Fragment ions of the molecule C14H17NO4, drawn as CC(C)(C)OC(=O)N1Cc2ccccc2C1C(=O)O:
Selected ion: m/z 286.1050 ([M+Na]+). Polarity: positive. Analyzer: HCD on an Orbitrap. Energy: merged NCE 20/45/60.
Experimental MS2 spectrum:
68.0127:49 174.0912:27 201.0393:20 214.0475:45 230.0424:39 242.0423:664 256.0582:28 257.0657:162 258.0735:169 286.1049:999
